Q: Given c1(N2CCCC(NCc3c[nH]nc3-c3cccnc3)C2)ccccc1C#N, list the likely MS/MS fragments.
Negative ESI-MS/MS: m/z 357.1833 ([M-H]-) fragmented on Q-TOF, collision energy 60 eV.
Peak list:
- Mid (5-30%): 78.034 [C5H4N-] 116.051 [C8H6N-] 144.056 [C8H6N3-] 168.055 [C10H6N3-]
- High (>30%): 102.035 [C7H4N-] 117.046 [C7H5N2-] 156.055 [C9H6N3-] 157.064 [C9H7N3-]
Ion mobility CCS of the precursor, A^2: 185.0
